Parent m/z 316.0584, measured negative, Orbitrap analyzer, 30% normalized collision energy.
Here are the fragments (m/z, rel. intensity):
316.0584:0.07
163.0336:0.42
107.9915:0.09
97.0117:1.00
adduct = [M-H]-
formula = C15H15N3OS2
precursor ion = C15H14N3OS2-
fragments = 163.0336 C8H7N2S-, 107.9915 C5H2NS-, 97.0117 C5H5S-
smiles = Cc1csc(C(=O)NCc2cc(-c3cccs3)nn2C)c1
